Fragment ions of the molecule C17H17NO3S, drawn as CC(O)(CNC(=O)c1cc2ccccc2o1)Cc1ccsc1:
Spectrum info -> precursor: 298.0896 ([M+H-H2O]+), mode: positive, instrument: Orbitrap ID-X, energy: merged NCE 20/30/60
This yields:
137.042; 100
145.028; 46
97.010; 30
174.055; 22
298.091; 13
103.054; 11
58.995; 10
135.026; 5
89.038; 4
157.065; 4
91.054; 3
104.062; 2
93.070; 2
44.979; 2
